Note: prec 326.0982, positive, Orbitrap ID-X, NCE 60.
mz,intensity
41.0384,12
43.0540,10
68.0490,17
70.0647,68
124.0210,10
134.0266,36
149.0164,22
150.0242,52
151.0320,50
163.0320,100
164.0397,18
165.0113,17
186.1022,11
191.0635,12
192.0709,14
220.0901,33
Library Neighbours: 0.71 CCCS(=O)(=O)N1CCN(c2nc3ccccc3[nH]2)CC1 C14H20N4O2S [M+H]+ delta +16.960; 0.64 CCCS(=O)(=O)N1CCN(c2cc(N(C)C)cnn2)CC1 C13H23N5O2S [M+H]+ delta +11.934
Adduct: [M+H]+
Neutral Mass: 325.0919
Formula: C14H19N3O2S2
Precursor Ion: C14H20N3O2S2+
Groups: sulfonamide, pyrrolidine, thiophene, pyrazole
Name: 1-PROPYL-5-[5-(PYRROLIDINE-1-SULFONYL)THIOPHEN-3-YL]-1H-PYRAZOLE
Smiles: CCCn1nccc1-c1csc(S(=O)(=O)N2CCCC2)c1
